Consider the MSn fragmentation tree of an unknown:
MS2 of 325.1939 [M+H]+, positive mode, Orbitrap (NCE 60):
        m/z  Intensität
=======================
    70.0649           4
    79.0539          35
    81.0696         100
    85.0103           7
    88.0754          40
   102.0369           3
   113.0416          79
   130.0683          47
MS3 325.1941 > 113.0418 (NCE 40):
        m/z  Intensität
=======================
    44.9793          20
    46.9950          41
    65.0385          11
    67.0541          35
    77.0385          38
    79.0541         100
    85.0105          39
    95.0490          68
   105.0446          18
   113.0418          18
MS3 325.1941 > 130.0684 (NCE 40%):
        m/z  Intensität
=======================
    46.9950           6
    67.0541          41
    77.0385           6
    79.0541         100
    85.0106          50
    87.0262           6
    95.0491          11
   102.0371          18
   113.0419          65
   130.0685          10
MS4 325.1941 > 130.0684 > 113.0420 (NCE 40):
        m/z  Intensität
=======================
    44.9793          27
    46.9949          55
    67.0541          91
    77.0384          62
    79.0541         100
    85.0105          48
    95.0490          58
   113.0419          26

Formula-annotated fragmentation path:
C17H29N2O2S+ -(C11H20N2O2)-> C6H9S+
C17H29N2O2S+ -(C11H17NO2)-> C6H12NS+ -(H3N)-> C6H9S+
formula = C17H28N2O2S
smiles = C1CC(CNC(=O)C2CC=CCC2)(N2CCOCC2)CCS1
